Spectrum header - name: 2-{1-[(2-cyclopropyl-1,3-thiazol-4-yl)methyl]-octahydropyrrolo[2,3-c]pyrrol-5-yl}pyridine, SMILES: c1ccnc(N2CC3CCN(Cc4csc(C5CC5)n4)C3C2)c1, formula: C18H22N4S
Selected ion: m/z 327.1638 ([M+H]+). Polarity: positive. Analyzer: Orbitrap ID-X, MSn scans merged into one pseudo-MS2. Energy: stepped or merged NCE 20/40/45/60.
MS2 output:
strong (>30%): 327.1635 [C18H23N4S+] 138.0370 [C7H8NS+] 70.9948 44.9793
medium (5-30%): 173.1072 [C11H13N2+] 233.1107 [C13H17N2S+] 188.1180 [C11H14N3+] 68.0493 [C4H6N+]
